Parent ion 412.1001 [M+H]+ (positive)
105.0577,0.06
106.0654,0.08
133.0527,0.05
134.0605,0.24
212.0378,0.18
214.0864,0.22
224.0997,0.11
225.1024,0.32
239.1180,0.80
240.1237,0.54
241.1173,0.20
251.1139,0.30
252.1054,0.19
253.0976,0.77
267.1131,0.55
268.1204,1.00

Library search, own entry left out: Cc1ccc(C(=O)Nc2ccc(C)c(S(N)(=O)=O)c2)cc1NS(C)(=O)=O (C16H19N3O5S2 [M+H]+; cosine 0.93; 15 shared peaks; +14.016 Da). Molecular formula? C17H21N3O5S2. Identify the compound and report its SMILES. Cc1ccc(C(=O)Nc2cc(S(N)(=O)=O)cc(C)c2C)cc1NS(C)(=O)=O. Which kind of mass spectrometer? Bruker timsTOF Pro 2. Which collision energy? 40 eV. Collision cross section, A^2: 205.0.
